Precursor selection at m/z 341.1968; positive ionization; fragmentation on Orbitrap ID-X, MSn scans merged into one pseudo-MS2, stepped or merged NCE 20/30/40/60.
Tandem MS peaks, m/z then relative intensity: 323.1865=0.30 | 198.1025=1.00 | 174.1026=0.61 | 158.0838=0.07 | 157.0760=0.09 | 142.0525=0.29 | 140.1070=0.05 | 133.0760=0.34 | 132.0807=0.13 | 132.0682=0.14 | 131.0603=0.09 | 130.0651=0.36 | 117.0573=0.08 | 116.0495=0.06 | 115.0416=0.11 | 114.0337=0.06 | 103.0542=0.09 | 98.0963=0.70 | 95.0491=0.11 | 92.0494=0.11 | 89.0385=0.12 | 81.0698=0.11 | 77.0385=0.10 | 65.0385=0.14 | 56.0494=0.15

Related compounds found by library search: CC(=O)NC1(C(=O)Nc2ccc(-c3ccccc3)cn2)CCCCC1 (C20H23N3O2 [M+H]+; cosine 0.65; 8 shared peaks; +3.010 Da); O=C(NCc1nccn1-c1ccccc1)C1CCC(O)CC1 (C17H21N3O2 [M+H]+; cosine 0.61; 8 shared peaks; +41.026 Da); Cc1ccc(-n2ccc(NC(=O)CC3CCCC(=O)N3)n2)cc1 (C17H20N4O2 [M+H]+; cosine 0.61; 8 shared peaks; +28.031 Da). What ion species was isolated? [M+H]+. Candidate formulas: C9H22F2N10O2 (0.0 ppm), C15H29FO7 (-0.6 ppm), C19H24N4O2 (-1.2 ppm), C11H26ClFN8O (-2.0 ppm), C18H28O6 (+2.7 ppm); 19 CHNOPSFCl formulas within 5 ppm. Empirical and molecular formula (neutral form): C19H24N4O2. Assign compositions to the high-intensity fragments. 198.1025 C12H12N3+; 174.1026 C10H12N3+; 98.0963 C6H12N+. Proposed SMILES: CC(=O)NC1(C(=O)Nc2cc(C)n(-c3ccccc3)n2)CCCCC1. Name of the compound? 1-acetamido-N-(5-methyl-1-phenyl-1H-pyrazol-3-yl)cyclohexane-1-carboxamide.
